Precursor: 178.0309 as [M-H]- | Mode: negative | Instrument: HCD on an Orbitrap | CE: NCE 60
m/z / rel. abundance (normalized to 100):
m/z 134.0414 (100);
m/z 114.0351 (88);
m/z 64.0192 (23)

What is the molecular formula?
C9H6FNO2
How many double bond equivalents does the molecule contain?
7
Detected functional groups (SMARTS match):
carboxylic acid; benzene ring; indole; aryl fluoride
What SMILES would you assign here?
O=C(O)c1cc2ccc(F)cc2[nH]1
Compound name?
6-Fluoroindole-2-carboxylic acid
